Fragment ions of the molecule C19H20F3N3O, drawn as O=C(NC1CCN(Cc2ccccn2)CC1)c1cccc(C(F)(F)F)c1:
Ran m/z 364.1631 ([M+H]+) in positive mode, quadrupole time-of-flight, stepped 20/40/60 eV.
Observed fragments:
82.065   3.3, 83.073   4.2, 92.050   17.9, 121.076   25.3, 144.081   4.2, 145.026   7.9, 146.093   3.8, 173.021   29.0, 175.123   24.0, 242.079   6.7, 256.094   3.8, 364.164   100.0
CCS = 188.7
